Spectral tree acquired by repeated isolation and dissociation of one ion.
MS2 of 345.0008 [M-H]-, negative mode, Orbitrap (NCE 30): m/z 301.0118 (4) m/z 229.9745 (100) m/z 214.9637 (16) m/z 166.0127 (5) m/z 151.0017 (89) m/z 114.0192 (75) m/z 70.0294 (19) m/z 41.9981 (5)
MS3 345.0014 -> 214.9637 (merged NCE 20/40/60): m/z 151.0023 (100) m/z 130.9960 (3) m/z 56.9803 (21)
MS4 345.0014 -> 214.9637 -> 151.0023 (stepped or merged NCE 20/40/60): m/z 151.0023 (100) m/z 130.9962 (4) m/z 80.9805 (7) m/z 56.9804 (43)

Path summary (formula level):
C12H10FN2O5S2- -(C4H6N2O3)-> C8H4FO2S2- -(O2S)-> C8H4FS-
Question: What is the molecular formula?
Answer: C12H11FN2O5S2
Question: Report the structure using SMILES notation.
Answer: c1cc2sc(S(=O)(=O)NC(CC(N)=O)C(=O)O)cc2cc1F
